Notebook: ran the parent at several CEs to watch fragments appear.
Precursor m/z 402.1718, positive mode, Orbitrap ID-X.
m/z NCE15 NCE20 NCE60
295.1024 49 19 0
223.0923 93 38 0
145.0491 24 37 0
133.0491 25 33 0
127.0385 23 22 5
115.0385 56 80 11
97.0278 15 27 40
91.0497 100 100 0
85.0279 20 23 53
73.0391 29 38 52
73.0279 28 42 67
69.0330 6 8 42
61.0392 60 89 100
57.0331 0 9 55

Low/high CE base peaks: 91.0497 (C2H7N2O2+) / 61.0392 (CH5N2O+).
1. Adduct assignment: [M+NH4]+
2. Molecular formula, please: C13H24N2O11
3. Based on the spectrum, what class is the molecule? Organic oxygen compounds / Organooxygen compounds
4. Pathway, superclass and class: Alkaloids; Pseudoalkaloids
5. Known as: Macrozamin
6. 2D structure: C[N+]([O-])=NCOC1OC(COC2OCC(O)C(O)C2O)C(O)C(O)C1O
